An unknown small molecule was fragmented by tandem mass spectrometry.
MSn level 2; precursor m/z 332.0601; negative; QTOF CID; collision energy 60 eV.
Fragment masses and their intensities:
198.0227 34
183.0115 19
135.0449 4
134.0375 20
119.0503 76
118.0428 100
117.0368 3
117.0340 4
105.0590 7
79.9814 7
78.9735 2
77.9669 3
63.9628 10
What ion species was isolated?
[M-H]-
Neutral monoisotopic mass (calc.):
333.0671
Annotated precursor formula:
C16H14NO5S-
Which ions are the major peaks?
198.0227 C8H8NO3S-, 183.0115 C8H7O3S-, 134.0375 C8H6O2-, 119.0503 C8H7O-, 118.0428 C8H6O-
Empirical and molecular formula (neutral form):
C16H15NO5S
What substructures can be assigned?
carboxylic acid, aniline nitrogen, sulfonamide, benzene ring
Top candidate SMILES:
c1(NS(=O)(=O)c2ccc3c(c2)CCO3)cccc(C(=O)O)c1C
What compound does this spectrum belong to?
3-(2,3-dihydro-1-benzofuran-5-sulfonamido)-2-methylbenzoic acid
